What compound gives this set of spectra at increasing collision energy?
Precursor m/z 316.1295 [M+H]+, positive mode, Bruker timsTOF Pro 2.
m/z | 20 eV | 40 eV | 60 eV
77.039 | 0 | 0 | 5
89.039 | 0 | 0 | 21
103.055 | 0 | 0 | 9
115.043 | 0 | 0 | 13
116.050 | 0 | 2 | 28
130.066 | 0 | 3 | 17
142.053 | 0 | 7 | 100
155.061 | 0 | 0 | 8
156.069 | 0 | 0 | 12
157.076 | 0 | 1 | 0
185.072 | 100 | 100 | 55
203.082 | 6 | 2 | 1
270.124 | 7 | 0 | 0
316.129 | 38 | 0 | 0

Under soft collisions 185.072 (C11H9N2O+) leads; under hard collisions 142.053 (C9H6N2+) leads.
FORMULA	C16H17N3O4
SMILES	Cc1cc(C(=O)N2CCOC(C(=O)O)C2)nn1-c1ccccc1
NAME	4-(5-methyl-1-phenyl-1H-pyrazole-3-carbonyl)morpholine-2-carboxylic acid
